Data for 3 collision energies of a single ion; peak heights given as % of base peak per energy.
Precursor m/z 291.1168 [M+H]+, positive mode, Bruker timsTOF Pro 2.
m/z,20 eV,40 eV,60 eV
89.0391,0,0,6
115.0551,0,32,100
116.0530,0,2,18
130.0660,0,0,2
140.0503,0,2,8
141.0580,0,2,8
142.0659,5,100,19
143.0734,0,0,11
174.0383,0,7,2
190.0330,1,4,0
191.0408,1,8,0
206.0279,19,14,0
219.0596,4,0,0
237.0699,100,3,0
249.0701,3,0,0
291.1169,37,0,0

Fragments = 237.0699 C11H13N2O2S+, 206.0279 C10H8NO2S+, 143.0734 C10H9N+, 142.0659 C10H8N+
Formula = C15H18N2O2S
Smiles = N(C)(CC1CC1)S(=O)(=O)c1cccc2cc(C)cnc12
